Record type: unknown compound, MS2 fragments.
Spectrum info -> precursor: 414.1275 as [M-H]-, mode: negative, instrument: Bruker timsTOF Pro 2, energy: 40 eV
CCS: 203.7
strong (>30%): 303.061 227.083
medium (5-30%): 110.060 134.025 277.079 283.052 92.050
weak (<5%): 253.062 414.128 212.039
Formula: C21H19F2N3O4
Smiles: Cc1noc(C)c1CC(=O)Nc1cccc(C(=O)Nc2cccc(OC(F)F)c2)c1
